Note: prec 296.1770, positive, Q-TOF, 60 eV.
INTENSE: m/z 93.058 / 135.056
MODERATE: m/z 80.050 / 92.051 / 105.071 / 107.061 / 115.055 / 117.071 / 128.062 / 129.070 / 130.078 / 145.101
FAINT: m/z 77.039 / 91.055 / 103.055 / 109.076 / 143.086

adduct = [M+H]+
formula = C18H21N3O
smiles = Cc1ccc2c(c1)C(NC(=O)NCc1cccnc1)C(C)C2
